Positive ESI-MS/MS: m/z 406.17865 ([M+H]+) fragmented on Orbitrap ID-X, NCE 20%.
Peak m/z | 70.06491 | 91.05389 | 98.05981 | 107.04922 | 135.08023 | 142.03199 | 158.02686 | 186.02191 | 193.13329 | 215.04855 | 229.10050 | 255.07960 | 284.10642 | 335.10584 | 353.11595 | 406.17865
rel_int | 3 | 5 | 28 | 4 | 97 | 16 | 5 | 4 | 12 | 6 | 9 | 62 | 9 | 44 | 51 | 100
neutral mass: 405.1722
candidate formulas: C20H27N3O4S (-2.1 ppm), C11H26F2N7O5P (+3.1 ppm), C13H33ClN5O3PS (-4.1 ppm), C17H28FN3O5S (-4.9 ppm); 58 CHNOPSFCl formulas within 5 ppm
formula: C20H27N3O4S
fragments: 335.10584 C16H19N2O4S+; 255.07960 C11H15N2O3S+; 135.08023 C9H11O+
smiles: CCOc1ccc(CNS(=O)(=O)c2cc(C(=O)N3CCCC3)n(C)c2C)cc1
name: N-[(4-ETHOXYPHENYL)METHYL]-1,2-DIMETHYL-5-(PYRROLIDINE-1-CARBONYL)-1H-PYRROLE-3-SULFONAMIDE
